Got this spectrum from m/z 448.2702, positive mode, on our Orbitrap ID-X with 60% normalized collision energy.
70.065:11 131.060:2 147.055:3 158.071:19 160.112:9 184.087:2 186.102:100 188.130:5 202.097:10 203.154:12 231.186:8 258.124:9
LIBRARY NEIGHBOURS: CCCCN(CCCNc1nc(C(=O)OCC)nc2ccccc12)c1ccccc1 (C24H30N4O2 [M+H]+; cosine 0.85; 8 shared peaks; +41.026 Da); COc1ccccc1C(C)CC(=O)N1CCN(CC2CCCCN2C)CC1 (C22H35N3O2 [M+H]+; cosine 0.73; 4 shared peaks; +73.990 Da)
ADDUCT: [M+H]+
FORMULA: C26H33N5O2
SMILES: CCOC(=O)c1nc(NCCCN2CCN(c3cc(C)ccc3C)CC2)c2ccccc2n1
